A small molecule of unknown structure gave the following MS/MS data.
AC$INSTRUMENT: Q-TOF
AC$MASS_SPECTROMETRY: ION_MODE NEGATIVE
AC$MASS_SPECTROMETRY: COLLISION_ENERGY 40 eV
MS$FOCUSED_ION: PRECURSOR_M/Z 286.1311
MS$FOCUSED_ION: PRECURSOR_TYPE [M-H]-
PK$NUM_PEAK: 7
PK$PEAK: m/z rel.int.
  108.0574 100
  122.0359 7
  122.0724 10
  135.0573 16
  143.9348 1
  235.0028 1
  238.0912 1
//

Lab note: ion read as [M-H]-, so M = 286.1311 + 1.0073 = 287.1384 Da.
Of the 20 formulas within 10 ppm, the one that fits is C14H17N5O2 (+0.5 ppm, RDBE 9).
Consistent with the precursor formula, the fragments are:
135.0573 C7H7N2O-, loss of C7H9N3O
122.0724 C6H8N3-, loss of C8H8N2O2
122.0359 C5H4N3O-, loss of C9H12N2O
108.0574 C5H6N3-, loss of C9H10N2O2
Substructure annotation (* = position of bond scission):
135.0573 *NC(=O)c1ccncc1C
122.0359 *CCOC(*)c1ncn[nH]1
Hit: 3-methyl-N-{[(2S,3S)-2-(1H-1,2,4-triazol-5-yl)oxolan-3-yl]methyl}pyridine-4-carboxamide, C14H17N5O2, Cc1cnccc1C(=O)NCC1CCOC1c1ncn[nH]1
